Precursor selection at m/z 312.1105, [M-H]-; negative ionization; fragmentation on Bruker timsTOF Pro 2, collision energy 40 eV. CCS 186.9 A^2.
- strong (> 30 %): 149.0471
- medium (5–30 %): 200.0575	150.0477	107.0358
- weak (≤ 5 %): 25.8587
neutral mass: 313.1175
precursor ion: C15H14N5O3-
fragments: 149.0471 C6H5N4O-; 107.0358 C4H3N4-
formula: C15H15N5O3
rdbe: 11
groups: carbamate, benzene ring, pyrimidine
smiles: CCOC(=O)Nc1cccc(Oc2cc(C)nc3ncnn23)c1
